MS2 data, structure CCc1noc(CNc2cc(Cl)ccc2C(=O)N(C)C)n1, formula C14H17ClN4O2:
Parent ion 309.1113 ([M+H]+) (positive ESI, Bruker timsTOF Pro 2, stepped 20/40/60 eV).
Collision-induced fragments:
ions = {75.023: (7, "C6H3+"), 102.034: (14, "C7H4N+"), 111.000: (23, "C6H4Cl+"), 138.011: (10, "C7H5ClN+"), 138.995: (9, "C7H4ClO+"), 166.006: (100, "C8H5ClNO+"), 211.064: (8, "C10H12ClN2O+"), 264.054: (57, "C12H11ClN3O2+")}
Ion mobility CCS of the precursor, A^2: 167.9
